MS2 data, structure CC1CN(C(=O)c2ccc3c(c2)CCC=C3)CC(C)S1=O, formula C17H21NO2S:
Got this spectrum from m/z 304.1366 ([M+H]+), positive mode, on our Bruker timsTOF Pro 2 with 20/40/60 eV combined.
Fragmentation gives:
abundant: 128.0623 [C10H8+],157.0657 [C11H9O+] | less abundant: 127.0546 [C10H7+],129.0697 [C10H9+]
CCS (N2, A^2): 173.4
